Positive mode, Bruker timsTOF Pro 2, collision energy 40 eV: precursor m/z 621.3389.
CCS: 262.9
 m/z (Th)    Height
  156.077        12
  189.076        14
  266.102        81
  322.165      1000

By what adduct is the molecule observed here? [2M+Na]+. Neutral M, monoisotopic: 299.1746. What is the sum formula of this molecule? C16H21N5O. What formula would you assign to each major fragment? 322.165 C16H21N5NaO+, 266.102 C12H13N5NaO+. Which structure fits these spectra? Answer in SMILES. C1CC1(NC(=O)Nc1ncn(C(C)(C)C)n1)c1ccccc1. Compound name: 1-(1-tert-butyl-1H-1,2,4-triazol-3-yl)-3-(1-phenylcyclopropyl)urea.
